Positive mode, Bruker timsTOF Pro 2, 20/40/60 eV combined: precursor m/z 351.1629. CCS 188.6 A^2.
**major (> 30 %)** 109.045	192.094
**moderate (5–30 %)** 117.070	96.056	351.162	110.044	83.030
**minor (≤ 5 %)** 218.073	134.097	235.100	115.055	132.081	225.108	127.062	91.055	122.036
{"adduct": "[M+H]+", "formula": "C20H19FN4O", "smiles": "C1(NC(=O)Nc2ccnn2Cc2ccc(F)cc2)Cc2ccccc2C1"}
